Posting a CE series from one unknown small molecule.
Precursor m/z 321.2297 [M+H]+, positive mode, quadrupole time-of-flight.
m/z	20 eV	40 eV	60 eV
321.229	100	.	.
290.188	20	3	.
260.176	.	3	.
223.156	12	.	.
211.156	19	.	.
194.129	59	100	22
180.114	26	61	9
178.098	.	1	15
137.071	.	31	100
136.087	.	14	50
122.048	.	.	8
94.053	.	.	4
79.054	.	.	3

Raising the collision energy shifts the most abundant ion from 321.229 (C17H29N4O2+) to 137.071 (C7H9N2O+).
Question: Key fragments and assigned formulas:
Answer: 290.188 C16H24N3O2+, 223.156 C11H19N4O+, 211.156 C10H19N4O+, 194.129 C10H16N3O+, 180.114 C9H14N3O+, 178.098 C9H12N3O+, 137.071 C7H9N2O+, 136.087 C7H10N3+
Question: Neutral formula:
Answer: C17H28N4O2
Question: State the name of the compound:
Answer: 7-methyl-10-[5-(propan-2-yl)-1H-pyrazole-3-carbonyl]-3-oxa-7,10-diazaspiro[5.6]dodecane
Question: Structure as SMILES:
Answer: CC(C)c1cc(C(=O)N2CCN(C)C3(CCOCC3)CC2)n[nH]1
